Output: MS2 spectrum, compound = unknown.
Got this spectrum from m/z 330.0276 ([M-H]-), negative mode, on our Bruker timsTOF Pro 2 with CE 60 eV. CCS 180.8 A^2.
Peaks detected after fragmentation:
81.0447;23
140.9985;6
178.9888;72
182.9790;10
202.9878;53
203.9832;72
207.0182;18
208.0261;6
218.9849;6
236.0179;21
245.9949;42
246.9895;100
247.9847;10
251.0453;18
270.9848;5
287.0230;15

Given [M-H]-, one obtains M = 330.0276 + 1.0073 = 331.0349 Da.
Elemental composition C13H9ClF3N3O2 (+4.0 ppm, RDBE 9), picked from 86 formulas within 10 ppm.
The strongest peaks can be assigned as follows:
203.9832 C8H2ClF3N-, loss of C5H6N2O2
178.9888 C7H3ClF3-, loss of C6H5N3O2
81.0447 C4H5N2-, loss of C9H3ClF3NO2
Cleaved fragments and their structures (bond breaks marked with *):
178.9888 *c1cc(Cl)cc(C(F)(F)F)c1
The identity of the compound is c1(C(=O)Nc2cc(C)[nH]c(=O)n2)cc(Cl)cc(C(F)(F)F)c1, formula C13H9ClF3N3O2.
